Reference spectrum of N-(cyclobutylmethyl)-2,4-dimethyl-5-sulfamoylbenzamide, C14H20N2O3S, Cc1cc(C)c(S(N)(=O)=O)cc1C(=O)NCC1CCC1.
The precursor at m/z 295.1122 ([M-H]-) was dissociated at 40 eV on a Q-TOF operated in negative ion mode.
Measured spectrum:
61.9715	2
78.9735	2
79.9819	100
121.0648	2
184.0437	15
231.1513	2
267.0806	7
295.1128	10
